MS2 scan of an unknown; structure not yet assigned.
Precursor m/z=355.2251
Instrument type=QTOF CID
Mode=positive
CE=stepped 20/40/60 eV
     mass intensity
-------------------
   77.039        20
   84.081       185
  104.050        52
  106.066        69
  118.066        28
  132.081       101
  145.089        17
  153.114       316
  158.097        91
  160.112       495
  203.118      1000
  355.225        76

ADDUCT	[M+H]+
FORMULA	C19H26N6O
RDBE	10
GROUPS	aniline nitrogen; urea; benzene ring; piperidine
SMILES	c1ncn(C2CCCN(C(=O)NC3CCN(c4ccccc4)CC3)C2)n1
